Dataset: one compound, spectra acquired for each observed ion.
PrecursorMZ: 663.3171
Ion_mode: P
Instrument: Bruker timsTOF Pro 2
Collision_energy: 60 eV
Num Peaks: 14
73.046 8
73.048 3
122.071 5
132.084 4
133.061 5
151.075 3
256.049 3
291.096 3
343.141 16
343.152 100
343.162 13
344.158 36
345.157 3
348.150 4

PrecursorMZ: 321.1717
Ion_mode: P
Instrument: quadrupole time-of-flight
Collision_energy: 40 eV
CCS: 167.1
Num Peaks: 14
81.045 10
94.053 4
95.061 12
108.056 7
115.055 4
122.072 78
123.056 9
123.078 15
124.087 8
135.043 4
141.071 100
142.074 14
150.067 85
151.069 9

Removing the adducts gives 320.1639 from 663.3171 as [2M+Na]+, 320.1644 from 321.1717 as [M+H]+.
1. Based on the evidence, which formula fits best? C19H20N4O
2. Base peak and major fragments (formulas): from the [M+H]+ precursor, 150.067 C7H8N3O+, 141.071 C11H9+, 122.072 C6H8N3+, 95.061 C5H7N2+, 81.045 C4H5N2+
3. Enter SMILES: CN(Cc1ccc2ccccc2c1)C(=O)CN(C)c1cnccn1
